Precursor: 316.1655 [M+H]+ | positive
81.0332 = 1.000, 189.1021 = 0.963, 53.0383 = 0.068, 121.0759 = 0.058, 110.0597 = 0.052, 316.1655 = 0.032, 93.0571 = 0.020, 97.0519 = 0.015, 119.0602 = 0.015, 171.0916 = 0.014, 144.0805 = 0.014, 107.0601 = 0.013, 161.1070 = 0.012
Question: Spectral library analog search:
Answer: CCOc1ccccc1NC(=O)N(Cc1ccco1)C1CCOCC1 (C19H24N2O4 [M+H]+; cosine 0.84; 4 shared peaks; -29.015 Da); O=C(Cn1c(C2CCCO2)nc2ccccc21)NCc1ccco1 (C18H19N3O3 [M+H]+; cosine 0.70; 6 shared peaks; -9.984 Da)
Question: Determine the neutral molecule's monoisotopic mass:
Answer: 315.1583
Question: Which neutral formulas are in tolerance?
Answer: C17H21N3O3 (-0.2 ppm), C14H25ClF3NO (+1.7 ppm), C9H25N5O5S (+1.9 ppm); 16 CHNOPSFCl formulas within 5 ppm
Question: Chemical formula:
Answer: C17H21N3O3
Question: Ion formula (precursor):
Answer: C17H22N3O3+
Question: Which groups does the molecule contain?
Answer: urea, pyridine, furan
Question: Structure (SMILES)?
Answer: O=C(NC1CCOCC1)N(Cc1ccccn1)Cc1ccco1
Question: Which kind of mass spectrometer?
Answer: Orbitrap ID-X
Question: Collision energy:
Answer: NCE 15/20/60 merged
